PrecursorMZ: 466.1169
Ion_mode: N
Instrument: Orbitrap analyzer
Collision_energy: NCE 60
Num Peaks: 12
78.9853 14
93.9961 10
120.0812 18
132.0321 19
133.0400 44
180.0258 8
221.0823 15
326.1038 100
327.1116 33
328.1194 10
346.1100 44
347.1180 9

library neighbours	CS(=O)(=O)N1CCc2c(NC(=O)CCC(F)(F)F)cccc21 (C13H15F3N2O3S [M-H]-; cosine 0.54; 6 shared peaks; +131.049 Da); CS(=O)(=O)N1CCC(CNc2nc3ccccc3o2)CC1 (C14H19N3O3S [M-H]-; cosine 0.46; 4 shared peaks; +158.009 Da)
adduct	[M-H]-
formula	C20H20F3N5O3S
smiles	CN(c1cccc(CNc2nc(Nc3ccc(O)cc3)ncc2C(F)(F)F)c1)S(C)(=O)=O
